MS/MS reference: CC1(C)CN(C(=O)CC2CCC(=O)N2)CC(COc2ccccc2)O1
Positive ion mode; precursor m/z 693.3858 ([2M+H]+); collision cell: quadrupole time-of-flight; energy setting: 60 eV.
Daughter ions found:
264.160 100 C15H22NO3+
222.149 54 C13H20NO2+
329.186 36 C19H25N2O3+
347.196 33 C19H27N2O4+
246.150 25 C15H20NO2+
170.119 18 C9H16NO2+
133.066 17 C9H9O+
192.103 10 C11H14NO2+
180.103 8 C10H14NO2+
253.156 8 C13H21N2O3+
138.093 6 C8H12NO+
110.097 4 C7H12N+
Ion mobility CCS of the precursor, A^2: 267.1
